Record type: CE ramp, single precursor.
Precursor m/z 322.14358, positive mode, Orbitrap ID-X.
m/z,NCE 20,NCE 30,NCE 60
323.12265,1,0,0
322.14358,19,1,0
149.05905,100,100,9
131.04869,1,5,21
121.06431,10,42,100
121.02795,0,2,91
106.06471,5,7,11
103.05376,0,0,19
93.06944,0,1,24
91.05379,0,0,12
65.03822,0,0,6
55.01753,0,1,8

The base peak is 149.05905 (C9H9O2+) when the collision energy is low and 121.06431 (C8H9O+) when it is high.
Ionized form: [M+H-H2O]+
Which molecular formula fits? C20H21NO4
SMILES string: CCOc1ccccc1C(=O)NCC(C)(O)c1cc2ccccc2o1
